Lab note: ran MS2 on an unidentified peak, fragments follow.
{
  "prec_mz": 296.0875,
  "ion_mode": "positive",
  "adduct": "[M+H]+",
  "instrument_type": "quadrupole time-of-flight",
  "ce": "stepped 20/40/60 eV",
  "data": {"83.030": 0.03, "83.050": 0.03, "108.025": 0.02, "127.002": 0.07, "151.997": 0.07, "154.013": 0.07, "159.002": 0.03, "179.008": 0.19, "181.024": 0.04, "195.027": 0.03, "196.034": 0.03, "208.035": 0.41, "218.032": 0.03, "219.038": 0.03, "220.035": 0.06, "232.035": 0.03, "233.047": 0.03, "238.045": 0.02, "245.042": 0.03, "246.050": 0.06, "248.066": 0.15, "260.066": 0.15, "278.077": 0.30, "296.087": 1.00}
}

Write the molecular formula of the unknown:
C13H14FN3O2S
Compound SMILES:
OCC1CN(c2ncc(F)c(-c3ccsc3)n2)CC1O
